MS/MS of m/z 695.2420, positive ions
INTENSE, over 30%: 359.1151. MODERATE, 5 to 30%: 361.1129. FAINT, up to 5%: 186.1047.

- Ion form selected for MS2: [2M+Na]+
- Neutral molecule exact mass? 336.1256
- Candidate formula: C15H20N4O3S
- Fragment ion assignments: 359.1151 C15H20N4NaO3S+
- Structure, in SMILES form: C1CCC(S(=O)(=O)N2CCOCC2)CN1c1ncccc1C#N
- Instrument: Bruker timsTOF Pro 2
- CE: 40 eV
- CCS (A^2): 254.1
